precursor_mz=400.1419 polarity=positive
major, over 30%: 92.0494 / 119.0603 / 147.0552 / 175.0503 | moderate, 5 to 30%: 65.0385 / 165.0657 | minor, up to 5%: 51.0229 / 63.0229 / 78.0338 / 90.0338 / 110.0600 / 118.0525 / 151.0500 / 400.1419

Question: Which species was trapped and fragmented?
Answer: [M+H]+
Question: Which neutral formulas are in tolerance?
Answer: C21H22ClN3O3 (-0.9 ppm), C15H25F3N3O2PS (-2.7 ppm), C18H22FNO8 (+4.2 ppm); 67 CHNOPSFCl formulas within 5 ppm
Question: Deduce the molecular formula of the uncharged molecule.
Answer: C21H22ClN3O3
Question: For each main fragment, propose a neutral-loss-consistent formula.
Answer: 175.0503 C9H7N2O2+, 147.0552 C8H7N2O+, 119.0603 C7H7N2+
Question: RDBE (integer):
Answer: 12
Question: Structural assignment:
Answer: Cn1c(=O)[nH]c2ccc(C(=O)NCC3(c4ccccc4Cl)CCOCC3)cc21
Question: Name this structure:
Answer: N-{[4-(2-chlorophenyl)oxan-4-yl]methyl}-3-methyl-2-oxo-2,3-dihydro-1H-1,3-benzodiazole-5-carboxamide
Question: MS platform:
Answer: Orbitrap ID-X, MSn scans merged into one pseudo-MS2
Question: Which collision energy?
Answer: NCE 20/30/40/60 merged
